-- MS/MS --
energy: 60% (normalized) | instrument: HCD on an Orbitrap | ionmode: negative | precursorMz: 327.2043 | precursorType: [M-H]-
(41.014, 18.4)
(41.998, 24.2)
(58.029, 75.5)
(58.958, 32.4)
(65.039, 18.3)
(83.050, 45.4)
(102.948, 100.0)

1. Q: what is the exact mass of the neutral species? 328.2111
2. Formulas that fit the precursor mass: C15H28N4O4 (+1.6 ppm), C12H29FN4O5 (-1.9 ppm), C13H30F2N4OS (+2.2 ppm), C16H24N8 (-2.5 ppm), C18H27F3N2 (-3.2 ppm); 7 CHNOPSFCl formulas within 5 ppm
3. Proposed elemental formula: C15H28N4O4
4. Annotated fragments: 83.050 C5H7O-; 58.029 C2H4NO-; 41.998 CNO-
5. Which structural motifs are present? carboxylic acid; amide; alcohol; guanidine
6. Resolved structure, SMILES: CCC(CC)C(NC(C)=O)C1C(N=C(N)N)CC(C(=O)O)C1O
7. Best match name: Peramivir
